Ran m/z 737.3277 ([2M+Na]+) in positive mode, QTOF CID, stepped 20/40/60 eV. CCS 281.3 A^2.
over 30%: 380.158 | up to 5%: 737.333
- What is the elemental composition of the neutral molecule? C19H23N3O4
- For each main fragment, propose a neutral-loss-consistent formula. 380.158 C19H23N3NaO4+
